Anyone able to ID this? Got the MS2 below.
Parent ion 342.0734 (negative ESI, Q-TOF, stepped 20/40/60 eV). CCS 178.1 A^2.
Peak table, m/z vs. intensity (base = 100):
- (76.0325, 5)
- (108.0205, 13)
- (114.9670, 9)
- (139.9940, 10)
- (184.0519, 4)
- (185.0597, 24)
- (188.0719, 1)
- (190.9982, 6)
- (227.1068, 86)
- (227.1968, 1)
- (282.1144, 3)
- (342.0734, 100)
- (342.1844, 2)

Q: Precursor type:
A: [M-H]-
Q: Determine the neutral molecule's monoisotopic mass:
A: 343.0802
Q: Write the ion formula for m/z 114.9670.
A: CHF2O2S-
Q: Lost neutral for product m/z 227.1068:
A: CHF2O2S
Q: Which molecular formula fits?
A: C14H15F2N3O3S
Q: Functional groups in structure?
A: amide, benzene ring, pyrazole
Q: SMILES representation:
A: CC(C)n1nccc1NC(=O)c1ccc(S(=O)(=O)C(F)F)cc1
